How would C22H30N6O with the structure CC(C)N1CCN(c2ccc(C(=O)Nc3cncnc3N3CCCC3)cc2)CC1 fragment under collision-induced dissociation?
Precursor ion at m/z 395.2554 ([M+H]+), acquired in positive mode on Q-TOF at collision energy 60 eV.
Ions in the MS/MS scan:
  105.0343,32 = C7H5O+
  118.0424,7 = C6H4N3+
  146.0605,30 = C9H8NO+
  160.1006,30 = C10H12N2+
  188.1314,41 = C12H16N2+
  189.1026,36 = C11H13N2O+
  191.0930,8 = C9H11N4O+
  231.1502,100 = C14H19N2O+
CCS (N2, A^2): 212.6
